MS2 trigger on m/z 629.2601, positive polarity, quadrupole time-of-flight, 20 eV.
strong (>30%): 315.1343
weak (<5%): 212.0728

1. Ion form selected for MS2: [2M+H]+
2. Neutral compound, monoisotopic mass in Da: 314.1267
3. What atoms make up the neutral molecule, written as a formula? C17H18N2O4
4. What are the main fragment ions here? 315.1343 C17H19N2O4+
5. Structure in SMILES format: CCC(NC(=O)c1cccc(OCc2cccnc2)c1)C(=O)O
